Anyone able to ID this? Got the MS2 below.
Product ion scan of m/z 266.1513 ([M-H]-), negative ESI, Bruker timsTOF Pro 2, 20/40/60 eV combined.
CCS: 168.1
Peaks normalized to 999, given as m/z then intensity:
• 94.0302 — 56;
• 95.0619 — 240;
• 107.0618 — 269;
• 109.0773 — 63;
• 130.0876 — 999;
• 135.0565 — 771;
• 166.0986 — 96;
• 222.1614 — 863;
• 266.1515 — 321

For [M-H]- the neutral molecule weighs 266.1513 + 1.0073 = 267.1586.
We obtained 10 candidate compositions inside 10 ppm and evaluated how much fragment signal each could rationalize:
C13H21N3O3 +1.1 ppm, 100%
C10H22FN3O4 -3.2 ppm, 30%
C7H22N7O2P +4.9 ppm, 39%
Final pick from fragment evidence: C13H21N3O3, at +1.1 ppm, RDBE 5.
How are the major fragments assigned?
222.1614 C12H20N3O-, loss of carbon dioxide (CO2)
135.0565 C7H7N2O-, loss of C6H13NO2
130.0876 C6H12NO2-, loss of C7H8N2O
107.0618 C6H7N2-, loss of C7H13NO3
95.0619 C5H7N2-, loss of C8H13NO3
Give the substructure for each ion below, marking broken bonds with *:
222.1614 *CN(CC(C)C)C(=O)Cn1nc(C)cc1C
135.0565 *C(=O)Cn1nc(C)cc1C
130.0876 *N(CC(=O)O)CC(C)C
107.0618 *Cn1nc(C)cc1C
Matched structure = 2-[2-(3,5-dimethyl-1H-pyrazol-1-yl)-N-(2-methylpropyl)acetamido]acetic acid, C13H21N3O3, C(C)(C)CN(CC(=O)O)C(=O)Cn1nc(C)cc1C
